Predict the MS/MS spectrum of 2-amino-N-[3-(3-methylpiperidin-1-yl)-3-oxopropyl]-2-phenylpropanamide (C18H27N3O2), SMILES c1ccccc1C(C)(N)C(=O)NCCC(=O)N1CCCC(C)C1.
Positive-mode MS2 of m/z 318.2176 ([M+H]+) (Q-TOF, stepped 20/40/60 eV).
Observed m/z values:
318.217;0.06|301.192;0.54|273.197;0.05|202.087;0.43|160.076;0.11|154.123;0.31|132.081;0.06|131.050;0.23|120.081;0.16|103.055;1.00|100.112;0.68|77.039;0.08
Collision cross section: 179.4
